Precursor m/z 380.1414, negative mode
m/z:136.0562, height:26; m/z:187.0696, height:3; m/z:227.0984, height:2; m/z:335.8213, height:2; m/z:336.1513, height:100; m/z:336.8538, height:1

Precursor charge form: [M-H]-
Possible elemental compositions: C21H20FN3O3 (-0.5 ppm), C17H19N9S (+0.7 ppm), C14H26ClFN5O2P (-2.6 ppm), C11H21F2N9O2S (-5.3 ppm); 95 CHNOPSFCl formulas within 10 ppm
Q: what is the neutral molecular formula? C21H20FN3O3
Major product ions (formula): 336.1513 C20H19FN3O-; 136.0562 C8H7FN-
Structure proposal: O=C(O)C(c1ccc(F)cc1)N1CCC(c2nc(-c3ccccc3)no2)CC1
Instrument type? Bruker timsTOF Pro 2
Which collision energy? 20 eV
CCS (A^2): 226.9
